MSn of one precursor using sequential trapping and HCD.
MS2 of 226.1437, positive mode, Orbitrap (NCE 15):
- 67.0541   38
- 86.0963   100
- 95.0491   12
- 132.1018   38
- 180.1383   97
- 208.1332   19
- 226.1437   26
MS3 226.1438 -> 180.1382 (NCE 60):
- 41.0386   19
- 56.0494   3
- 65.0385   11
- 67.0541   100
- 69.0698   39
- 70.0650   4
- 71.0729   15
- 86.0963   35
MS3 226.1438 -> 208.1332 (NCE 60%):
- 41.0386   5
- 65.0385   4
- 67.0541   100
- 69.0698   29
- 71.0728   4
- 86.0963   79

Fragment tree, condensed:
C12H20NO3+ -(CH2O2)-> C11H18NO+
C12H20NO3+ -(H2O)-> C12H18NO2+
What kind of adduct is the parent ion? [M+H]+. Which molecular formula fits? C12H19NO3. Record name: 2-(Cyclopent-3-ene-1-carboxamido)-3,3-dimethylbutanoic acid. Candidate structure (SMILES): CC(C)(C)C(NC(=O)C1CC=CC1)C(=O)O.
